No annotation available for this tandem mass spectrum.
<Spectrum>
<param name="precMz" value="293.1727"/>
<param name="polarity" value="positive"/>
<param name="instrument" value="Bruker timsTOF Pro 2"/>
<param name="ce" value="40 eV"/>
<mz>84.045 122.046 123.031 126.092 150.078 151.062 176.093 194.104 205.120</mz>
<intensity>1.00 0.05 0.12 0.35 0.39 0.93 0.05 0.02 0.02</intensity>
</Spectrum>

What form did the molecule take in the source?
[M+H]+
What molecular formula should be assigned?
C13H20N6O2
Name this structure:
N-[2-oxo-1-(propan-2-yl)pyrrolidin-3-yl]-4H,5H,6H,7H-[1,2,4]triazolo[1,5-a]pyrimidine-2-carboxamide
Elucidated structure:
n12nc(C(=O)NC3CCN(C(C)C)C3=O)nc1NCCC2
